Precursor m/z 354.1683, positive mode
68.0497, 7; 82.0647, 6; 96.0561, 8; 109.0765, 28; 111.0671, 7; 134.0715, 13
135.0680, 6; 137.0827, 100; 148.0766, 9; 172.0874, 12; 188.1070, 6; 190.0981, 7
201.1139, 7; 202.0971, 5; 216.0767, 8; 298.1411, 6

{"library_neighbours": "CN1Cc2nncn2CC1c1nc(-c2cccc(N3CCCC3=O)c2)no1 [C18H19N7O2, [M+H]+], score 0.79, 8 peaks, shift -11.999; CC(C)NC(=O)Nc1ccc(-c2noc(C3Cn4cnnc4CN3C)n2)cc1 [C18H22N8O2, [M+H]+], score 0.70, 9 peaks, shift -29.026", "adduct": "[M+H]+", "formula": "C17H19N7O2", "fragments": "172.0874 C10H10N3+, 137.0827 C6H9N4+, 134.0715 C7H8N3+", "groups": "amide, tertiary amine, benzene ring", "name": "N-[3-(5-{7-methyl-5H,6H,7H,8H-[1,2,4]triazolo[4,3-a]pyrazin-6-yl}-1,2,4-oxadiazol-3-yl)phenyl]propanamide", "smiles": "C1(c2nc(-c3cccc(NC(=O)CC)c3)no2)Cn2cnnc2CN1C", "instrument": "Bruker timsTOF Pro 2", "collision_energy": "40 eV", "ccs": "178.2"}
